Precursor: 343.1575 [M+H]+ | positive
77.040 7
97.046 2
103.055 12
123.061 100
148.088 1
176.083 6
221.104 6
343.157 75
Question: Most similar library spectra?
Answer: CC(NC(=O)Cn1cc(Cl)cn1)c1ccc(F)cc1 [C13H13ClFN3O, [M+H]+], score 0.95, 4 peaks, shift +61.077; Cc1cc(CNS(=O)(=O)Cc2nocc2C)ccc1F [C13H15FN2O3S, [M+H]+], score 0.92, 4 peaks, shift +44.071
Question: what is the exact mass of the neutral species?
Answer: 342.1492
Question: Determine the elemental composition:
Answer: C18H19FN4O2
Question: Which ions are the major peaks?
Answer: 221.104 C10H13N4O2+, 123.061 C8H8F+
Question: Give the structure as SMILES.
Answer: Cc1ccc(CNC(=O)c2cc(N3CCNC(=O)C3)ccn2)cc1F
Question: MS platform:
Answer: Bruker timsTOF Pro 2
Question: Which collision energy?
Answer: 20/40/60 eV combined
Question: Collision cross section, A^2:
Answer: 190.6
